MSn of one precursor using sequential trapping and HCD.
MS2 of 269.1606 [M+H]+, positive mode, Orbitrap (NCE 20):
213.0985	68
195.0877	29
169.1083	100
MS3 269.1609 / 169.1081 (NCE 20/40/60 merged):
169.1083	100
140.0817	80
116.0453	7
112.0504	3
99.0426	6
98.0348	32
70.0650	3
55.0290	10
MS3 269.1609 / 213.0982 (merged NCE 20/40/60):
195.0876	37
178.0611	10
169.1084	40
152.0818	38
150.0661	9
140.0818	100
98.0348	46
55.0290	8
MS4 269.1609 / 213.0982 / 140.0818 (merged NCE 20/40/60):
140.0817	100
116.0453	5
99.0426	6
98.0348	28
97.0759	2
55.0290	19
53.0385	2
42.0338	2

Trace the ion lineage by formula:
C12H21N4O3+, minus C5H8O2 gives C7H13N4O+
C12H21N4O3+, minus C4H8 gives C8H13N4O3+, minus C2H3NO2 gives C6H10N3O+
Formula	C12H20N4O3
Smiles	CC(C)(C)OC(=O)N1CCCC(c2n[nH]c(=O)[nH]2)C1
